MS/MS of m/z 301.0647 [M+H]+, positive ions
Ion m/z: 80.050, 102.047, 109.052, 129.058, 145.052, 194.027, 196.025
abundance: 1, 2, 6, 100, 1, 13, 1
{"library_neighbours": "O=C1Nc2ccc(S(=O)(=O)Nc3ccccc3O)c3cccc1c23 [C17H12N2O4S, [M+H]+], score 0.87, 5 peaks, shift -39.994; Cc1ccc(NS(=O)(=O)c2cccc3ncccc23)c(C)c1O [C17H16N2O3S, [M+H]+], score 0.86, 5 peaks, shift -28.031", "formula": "C15H12N2O3S", "fragments": "194.027 C9H8NO2S+; 129.058 C9H7N+; 109.052 C6H7NO+", "smiles": "O=S(=O)(Nc1ccccc1O)c1cccc2ncccc12", "instrument": "Bruker timsTOF Pro 2", "collision_energy": "40 eV", "ccs": "163.2"}
